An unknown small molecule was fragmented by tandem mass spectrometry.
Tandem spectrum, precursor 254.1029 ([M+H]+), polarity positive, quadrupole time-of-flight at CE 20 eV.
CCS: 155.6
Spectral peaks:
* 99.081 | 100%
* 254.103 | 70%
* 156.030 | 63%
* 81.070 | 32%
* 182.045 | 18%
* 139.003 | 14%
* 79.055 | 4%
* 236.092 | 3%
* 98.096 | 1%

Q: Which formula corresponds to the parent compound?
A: C12H15NO5
Q: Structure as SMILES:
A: CC(NC(=O)c1ccc(C(=O)O)o1)C1CCCO1
Q: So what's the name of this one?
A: 5-{[1-(oxolan-2-yl)ethyl]carbamoyl}furan-2-carboxylic acid
